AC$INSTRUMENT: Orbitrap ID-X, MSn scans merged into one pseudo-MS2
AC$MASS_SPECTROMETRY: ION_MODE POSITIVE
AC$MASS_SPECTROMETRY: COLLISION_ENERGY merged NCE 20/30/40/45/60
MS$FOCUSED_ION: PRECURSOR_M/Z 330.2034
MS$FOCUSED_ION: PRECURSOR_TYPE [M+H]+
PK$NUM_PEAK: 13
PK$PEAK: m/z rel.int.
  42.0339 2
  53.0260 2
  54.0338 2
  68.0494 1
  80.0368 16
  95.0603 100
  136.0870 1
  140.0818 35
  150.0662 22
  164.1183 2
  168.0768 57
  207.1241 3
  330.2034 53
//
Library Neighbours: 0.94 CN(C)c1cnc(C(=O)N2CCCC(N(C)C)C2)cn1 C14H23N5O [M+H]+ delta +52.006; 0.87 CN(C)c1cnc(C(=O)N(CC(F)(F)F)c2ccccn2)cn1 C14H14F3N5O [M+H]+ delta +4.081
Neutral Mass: 329.1964
Candidate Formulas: C12H28FN3O6 (-0.3 ppm), C16H23N7O (-0.9 ppm), C15H27N3O5 (+3.2 ppm), C13H24FN7O2 (-4.3 ppm); 9 CHNOPSFCl formulas within 5 ppm
Formula: C16H23N7O
Fragments: 150.0662 C7H8N3O+; 95.0603 C5H7N2+; 80.0368 C4H4N2+
Name: 5-[3-(4-ethyl-4H-1,2,4-triazol-3-yl)piperidine-1-carbonyl]-N,N-dimethylpyrazin-2-amine
Smiles: CCn1cnnc1C1CCCN(C(=O)c2cnc(N(C)C)cn2)C1
